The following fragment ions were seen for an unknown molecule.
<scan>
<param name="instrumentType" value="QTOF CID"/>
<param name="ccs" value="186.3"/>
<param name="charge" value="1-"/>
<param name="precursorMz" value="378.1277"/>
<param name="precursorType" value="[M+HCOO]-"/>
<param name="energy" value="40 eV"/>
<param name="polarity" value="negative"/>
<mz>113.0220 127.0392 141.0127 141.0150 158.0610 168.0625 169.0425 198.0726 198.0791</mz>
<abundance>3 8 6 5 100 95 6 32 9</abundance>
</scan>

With [M+HCOO]- as the ion type, we get M = 378.1277 - 44.9982 = 333.1295.
Candidates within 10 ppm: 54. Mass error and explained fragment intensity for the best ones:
C17H17F2N3O2 +1.8 ppm, 100%
C17H20FN3OS -4.8 ppm, 100%
C13H24N3O3PS +5.7 ppm, 100%
Fragments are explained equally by C17H17F2N3O2 and C17H20FN3OS; identified formula C17H17F2N3O2 (+1.8 ppm, RDBE 10).
Taking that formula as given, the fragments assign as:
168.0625 C9H8F2N-, loss of C9H10N2O4
158.0610 C10H8NO-, loss of C8H10F2N2O3
The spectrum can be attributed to 2-(3,4-difluorophenyl)-N-[(pyridin-3-yl)methyl]morpholine-4-carboxamide, C17H17F2N3O2, c1ccc(CNC(=O)N2CCOC(c3ccc(F)c(F)c3)C2)cn1.
